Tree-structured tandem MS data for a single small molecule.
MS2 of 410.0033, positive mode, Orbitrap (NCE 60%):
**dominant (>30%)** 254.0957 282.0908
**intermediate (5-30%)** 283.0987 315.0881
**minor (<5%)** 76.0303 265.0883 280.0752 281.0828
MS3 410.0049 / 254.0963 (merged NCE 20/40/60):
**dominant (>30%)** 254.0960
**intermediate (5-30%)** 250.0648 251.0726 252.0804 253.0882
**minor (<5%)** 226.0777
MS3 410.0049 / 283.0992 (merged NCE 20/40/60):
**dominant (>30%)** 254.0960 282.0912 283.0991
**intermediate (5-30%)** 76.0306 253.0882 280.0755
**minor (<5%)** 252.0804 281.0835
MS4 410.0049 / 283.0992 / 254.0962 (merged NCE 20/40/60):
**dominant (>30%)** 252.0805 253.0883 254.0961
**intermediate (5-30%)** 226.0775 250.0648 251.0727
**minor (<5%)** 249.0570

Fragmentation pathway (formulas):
C20H13INO+, minus CHIO gives C19H12N+
C20H13INO+, minus I gives C20H13NO+, minus CHO gives C19H12N+
ADDUCT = [M+H-H2O]+
FORMULA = C20H14INO2
SMILES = O=C1c2ccccc2C(O)(c2ccccc2)N1c1ccc(I)cc1
